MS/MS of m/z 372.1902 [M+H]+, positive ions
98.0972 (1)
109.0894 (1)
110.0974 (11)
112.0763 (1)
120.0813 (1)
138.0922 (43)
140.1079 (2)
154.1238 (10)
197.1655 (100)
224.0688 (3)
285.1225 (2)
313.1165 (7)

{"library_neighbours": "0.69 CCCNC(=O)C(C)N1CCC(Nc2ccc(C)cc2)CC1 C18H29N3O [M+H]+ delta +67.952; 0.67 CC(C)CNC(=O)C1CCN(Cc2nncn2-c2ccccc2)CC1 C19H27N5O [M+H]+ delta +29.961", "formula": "C18H24F3N3O2", "smiles": "CCCNC(=O)C1CCN(C(C)C(=O)Nc2ccc(F)c(F)c2F)CC1", "instrument": "Bruker timsTOF Pro 2", "collision_energy": "40 eV", "ccs": "191.5"}
